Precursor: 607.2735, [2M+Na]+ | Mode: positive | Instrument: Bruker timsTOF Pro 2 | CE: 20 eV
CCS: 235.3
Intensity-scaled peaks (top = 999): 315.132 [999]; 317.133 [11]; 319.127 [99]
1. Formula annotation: C15H20N2O4
